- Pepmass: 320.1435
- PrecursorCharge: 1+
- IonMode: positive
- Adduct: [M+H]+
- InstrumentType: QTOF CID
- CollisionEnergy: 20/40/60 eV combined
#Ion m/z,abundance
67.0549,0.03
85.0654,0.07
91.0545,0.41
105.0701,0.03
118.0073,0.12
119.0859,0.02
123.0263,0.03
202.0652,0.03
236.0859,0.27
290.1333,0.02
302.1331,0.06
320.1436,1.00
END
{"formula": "C16H21N3O2S", "smiles": "O=c1[nH]nc(SCCCc2ccccc2)n1CC1CCCO1"}
